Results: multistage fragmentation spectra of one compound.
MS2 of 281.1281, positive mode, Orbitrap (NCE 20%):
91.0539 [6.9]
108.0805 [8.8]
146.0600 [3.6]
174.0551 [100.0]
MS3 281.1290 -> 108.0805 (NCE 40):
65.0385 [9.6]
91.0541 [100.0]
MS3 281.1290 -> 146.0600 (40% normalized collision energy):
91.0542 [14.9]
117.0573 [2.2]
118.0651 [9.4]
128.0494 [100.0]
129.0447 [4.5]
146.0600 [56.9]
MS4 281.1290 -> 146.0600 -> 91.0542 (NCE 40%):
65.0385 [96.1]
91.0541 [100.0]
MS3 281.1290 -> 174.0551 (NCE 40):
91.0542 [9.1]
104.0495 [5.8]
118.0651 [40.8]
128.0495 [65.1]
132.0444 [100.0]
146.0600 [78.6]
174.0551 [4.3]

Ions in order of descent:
C17H17N2O2+ -(C10H7NO2)-> C7H10N+
C17H17N2O2+ -(C8H9NO)-> C9H8NO+ -(C2HNO)-> C7H7+
C17H17N2O2+ -(C7H9N)-> C10H8NO2+
Q: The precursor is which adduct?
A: [M+H]+
Q: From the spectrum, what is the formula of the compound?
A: C17H16N2O2
Q: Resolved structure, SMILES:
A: O=C(O)C(NCc1ccccc1)c1c[nH]c2ccccc12
